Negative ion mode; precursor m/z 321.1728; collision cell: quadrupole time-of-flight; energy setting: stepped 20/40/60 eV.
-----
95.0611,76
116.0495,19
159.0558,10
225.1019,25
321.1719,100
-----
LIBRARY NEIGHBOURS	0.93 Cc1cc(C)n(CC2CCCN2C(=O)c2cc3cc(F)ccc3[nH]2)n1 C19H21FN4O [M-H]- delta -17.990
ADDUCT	[M-H]-
NEUTRAL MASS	322.1794
CANDIDATE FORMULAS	C19H22N4O (+2.2 ppm), C18H27ClN2O (-3.5 ppm), C13H27ClN4O3 (+9.0 ppm); 25 CHNOPSFCl formulas within 10 ppm
FORMULA	C19H22N4O
SMILES	Cc1cc(C)n(CC2CCCN2C(=O)c2cc3ccccc3[nH]2)n1
